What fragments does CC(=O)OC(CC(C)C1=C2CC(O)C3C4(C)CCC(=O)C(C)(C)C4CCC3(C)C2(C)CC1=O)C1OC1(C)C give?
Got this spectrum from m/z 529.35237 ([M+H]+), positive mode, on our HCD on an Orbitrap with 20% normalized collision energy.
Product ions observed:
mz,intensity
529.35139,999
451.32043,823
469.33069,525
415.28426,311
511.34069,96
413.26801,92
433.30946,76
